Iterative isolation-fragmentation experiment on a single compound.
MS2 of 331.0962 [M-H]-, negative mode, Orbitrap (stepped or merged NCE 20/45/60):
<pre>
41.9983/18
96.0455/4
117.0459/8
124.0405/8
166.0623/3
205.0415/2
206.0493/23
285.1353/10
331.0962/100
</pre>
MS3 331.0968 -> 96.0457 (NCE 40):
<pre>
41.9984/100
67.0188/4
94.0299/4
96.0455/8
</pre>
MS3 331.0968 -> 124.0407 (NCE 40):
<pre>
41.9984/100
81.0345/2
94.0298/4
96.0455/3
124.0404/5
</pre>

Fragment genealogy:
C16H16ClN4O2- -(C11H10ClN3O)-> C5H6NO-
C16H16ClN4O2- -(C10H10ClN3)-> C6H6NO2-
Formula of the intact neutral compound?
C16H17ClN4O2
Canonical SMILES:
Cc1cn(-c2ccc(Cl)cc2)nc1NC(=O)C1CCNC(=O)C1
